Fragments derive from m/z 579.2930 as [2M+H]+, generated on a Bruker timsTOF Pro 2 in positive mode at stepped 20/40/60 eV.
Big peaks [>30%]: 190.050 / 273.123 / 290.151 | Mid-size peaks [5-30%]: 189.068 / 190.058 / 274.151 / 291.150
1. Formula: C15H19N3O3
2. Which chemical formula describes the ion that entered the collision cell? C30H39N6O6+
3. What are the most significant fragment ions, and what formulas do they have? 290.151 C15H20N3O3+; 273.123 C15H17N2O3+; 190.050 C10H8NO3+
4. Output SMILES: NCC(NC(=O)c1ccc(N2CCOC2=O)cc1)C1CC1
